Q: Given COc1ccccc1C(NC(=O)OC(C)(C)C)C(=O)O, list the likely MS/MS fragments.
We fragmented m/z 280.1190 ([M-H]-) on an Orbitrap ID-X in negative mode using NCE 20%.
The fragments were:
41.9982 13 = CNO-
57.9932 3 = CNO2-
73.0657 5 = C4H9O-
120.0455 51 = C7H6NO-
147.0327 4 = C8H5NO2-
162.0562 100 = C9H8NO2-
180.0666 4 = C9H10NO3-
206.0461 3 = C10H8NO4-
220.0982 50 = C12H14NO3-
221.1060 28 = C12H15NO3-
236.1297 18 = C13H18NO3-
253.0961 7 = C12H15NO5-
